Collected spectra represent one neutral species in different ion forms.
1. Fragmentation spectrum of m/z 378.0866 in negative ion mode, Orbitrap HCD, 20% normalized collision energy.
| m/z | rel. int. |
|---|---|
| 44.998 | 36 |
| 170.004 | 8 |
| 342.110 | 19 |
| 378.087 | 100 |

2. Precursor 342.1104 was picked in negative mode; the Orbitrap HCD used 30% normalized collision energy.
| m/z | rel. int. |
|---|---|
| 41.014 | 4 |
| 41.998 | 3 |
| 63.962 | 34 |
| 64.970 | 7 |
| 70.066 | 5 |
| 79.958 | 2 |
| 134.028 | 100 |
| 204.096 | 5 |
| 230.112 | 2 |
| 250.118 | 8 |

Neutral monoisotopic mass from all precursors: 343.1172 from 378.0866 as [M+Cl]-, 343.1177 from 342.1104 as [M-H]-.
Neutral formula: C12H20F3N3O3S
MS2 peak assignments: from the [M-H]- precursor, 250.118 C10H15F3N3O-; 134.028 C4H8NO2S-; 70.066 C4H8N-; 64.970 HO2S-; 63.962 O2S-
Elucidated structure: O=C(NCC1CCN(CC(F)(F)F)C1)N1CCS(=O)(=O)CC1
